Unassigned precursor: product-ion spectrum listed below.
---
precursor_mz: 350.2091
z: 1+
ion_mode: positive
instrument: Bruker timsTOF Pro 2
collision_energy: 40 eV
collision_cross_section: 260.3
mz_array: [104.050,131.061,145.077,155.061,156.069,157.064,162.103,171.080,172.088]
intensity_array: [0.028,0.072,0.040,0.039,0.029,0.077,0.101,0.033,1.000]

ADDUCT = [M+H]+
FORMULA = C19H23N7
SMILES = Cn1cc(CNCC2CCCN2c2cccnn2)c(-c2ccncc2)n1
